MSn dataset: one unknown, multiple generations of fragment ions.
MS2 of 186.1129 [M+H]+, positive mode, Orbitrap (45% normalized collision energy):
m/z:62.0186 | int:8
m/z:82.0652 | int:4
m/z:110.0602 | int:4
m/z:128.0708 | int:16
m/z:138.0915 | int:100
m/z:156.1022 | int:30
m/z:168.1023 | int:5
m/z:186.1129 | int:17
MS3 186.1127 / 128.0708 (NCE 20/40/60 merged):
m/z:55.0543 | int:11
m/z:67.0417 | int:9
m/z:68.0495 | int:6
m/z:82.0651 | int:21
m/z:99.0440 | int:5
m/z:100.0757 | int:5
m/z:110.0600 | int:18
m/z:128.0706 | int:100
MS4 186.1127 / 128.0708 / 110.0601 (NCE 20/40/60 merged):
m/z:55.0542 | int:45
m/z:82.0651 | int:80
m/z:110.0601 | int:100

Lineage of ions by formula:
C9H16NO3+, minus C3H6O gives C6H10NO2+, minus H2O gives C6H8NO+
Provide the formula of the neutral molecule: C9H15NO3
Structure, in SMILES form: O=C1C2CCN(CC2)C1(CO)CO
Q: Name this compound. prima-1
